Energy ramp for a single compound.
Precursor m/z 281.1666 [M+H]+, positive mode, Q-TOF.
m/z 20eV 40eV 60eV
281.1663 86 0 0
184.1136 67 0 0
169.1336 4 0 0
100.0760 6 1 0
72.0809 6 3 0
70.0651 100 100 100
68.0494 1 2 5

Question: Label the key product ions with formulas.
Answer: 184.1136 C10H15FNO+; 70.0651 C4H8N+
Question: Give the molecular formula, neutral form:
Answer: C15H21FN2O2
Question: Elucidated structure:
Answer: CCC(CNC(=O)C1CCCN1)Oc1ccccc1F
Question: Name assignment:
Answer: N-[2-(2-fluorophenoxy)butyl]pyrrolidine-2-carboxamide
